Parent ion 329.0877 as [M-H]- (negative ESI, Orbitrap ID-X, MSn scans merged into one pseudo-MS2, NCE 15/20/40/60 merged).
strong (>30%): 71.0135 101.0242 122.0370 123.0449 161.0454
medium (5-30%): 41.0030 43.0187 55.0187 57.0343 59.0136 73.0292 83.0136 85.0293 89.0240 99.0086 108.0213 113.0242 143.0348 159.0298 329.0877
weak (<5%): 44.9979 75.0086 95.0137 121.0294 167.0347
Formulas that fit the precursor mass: C14H18O9 (-0.3 ppm), C15H17ClF2N2O2 (+1.0 ppm), C14H17F2N2O3P (+1.5 ppm), C10H17ClF6N2O (+4.9 ppm); 39 CHNOPSFCl formulas within 5 ppm
Formula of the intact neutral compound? C14H18O9
Assign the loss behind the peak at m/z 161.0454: C8H8O4
Where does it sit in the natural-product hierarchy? Shikimates and Phenylpropanoids > Phenolic acids (C6-C1)
What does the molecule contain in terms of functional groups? carboxylic acid, phenol, alcohol, glycoside, benzene ring
Structure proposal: O=C(O)Cc1cc(O)ccc1OC1OC(CO)C(O)C(O)C1O
Common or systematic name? Phaseoloidin
